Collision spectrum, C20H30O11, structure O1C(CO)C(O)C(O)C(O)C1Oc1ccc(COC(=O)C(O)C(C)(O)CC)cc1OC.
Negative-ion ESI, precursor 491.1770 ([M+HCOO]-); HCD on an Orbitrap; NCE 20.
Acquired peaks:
above 30% of base peak: 147.0659 [C6H11O4-]
5-30%: 44.9978 [CHO2-]
below 5%: 207.0501; 309.1175
